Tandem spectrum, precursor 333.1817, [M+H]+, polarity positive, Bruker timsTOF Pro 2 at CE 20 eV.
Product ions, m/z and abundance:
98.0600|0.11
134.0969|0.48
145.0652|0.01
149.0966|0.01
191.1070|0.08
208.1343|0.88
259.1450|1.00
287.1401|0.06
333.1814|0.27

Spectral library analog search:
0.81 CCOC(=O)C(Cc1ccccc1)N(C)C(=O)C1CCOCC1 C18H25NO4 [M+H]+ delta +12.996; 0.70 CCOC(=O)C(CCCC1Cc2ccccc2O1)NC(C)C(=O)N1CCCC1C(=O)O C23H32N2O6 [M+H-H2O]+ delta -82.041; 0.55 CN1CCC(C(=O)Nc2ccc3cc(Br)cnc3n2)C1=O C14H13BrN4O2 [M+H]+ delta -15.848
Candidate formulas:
C15H25FN2O5 (-1.0 ppm), C18H24N2O4 (+2.5 ppm), C17H29ClO4 (-3.1 ppm); 36 CHNOPSFCl formulas within 10 ppm
From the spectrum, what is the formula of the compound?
C18H24N2O4
Which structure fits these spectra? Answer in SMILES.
C(Cc1ccc(C)cc1)(NC(=O)C1CCCC(=O)N1)C(=O)OCC
Name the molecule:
ethyl 3-(4-methylphenyl)-2-{[(2R)-6-oxopiperidin-2-yl]formamido}propanoate
